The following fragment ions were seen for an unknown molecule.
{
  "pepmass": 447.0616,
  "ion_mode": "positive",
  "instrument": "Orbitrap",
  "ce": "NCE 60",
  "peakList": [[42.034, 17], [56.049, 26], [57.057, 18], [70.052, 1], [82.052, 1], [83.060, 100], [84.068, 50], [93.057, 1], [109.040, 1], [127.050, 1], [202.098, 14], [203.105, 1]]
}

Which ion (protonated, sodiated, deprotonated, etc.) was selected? [M+H]+
Precursor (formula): C19H19N4O3S3+
Formula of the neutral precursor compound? C19H18N4O3S3
Which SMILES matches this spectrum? c12ccc(S(=O)(=O)Nc3c(C)n(C)n(-c4ccccc4)c3=O)cc1sc(SC)n2
